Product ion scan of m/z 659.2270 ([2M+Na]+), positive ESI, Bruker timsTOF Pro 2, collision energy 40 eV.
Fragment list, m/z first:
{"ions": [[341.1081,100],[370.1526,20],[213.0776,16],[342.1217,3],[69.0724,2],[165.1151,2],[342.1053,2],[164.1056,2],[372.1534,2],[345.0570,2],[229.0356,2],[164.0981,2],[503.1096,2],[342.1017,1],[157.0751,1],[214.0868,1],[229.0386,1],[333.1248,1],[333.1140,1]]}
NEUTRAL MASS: 318.1191
PRECURSOR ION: C28H34F6N4NaO6+
FORMULA: C14H17F3N2O3
RDBE: 6
GROUPS: amide, benzene ring, trifluoromethyl
SMILES: CC(C)NC(=O)CNC(=O)Cc1ccc(OC(F)(F)F)cc1
